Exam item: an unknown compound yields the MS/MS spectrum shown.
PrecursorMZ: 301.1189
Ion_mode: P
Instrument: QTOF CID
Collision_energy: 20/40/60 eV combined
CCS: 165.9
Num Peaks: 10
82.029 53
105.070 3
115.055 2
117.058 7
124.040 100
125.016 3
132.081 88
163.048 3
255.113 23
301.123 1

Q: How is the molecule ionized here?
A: [M+H]+
Q: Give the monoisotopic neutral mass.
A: 300.1110
Q: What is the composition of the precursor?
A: C16H17N2O4+
Q: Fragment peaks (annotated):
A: 255.113 C15H15N2O2+, 132.081 C9H10N+, 124.040 C6H6NO2+, 117.058 C8H7N+, 105.070 C8H9+, 82.029 C4H4NO+
Q: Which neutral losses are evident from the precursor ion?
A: CH2O2 (formic acid (or H2O + CO)) to 255.113
Q: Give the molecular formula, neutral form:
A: C16H16N2O4
Q: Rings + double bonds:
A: 10
Q: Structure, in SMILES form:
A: Cc1noc(C)c1C(=O)N1CCc2ccccc2C1C(=O)O
Q: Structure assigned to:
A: 2-(3,5-dimethyl-1,2-oxazole-4-carbonyl)-1,2,3,4-tetrahydroisoquinoline-1-carboxylic acid
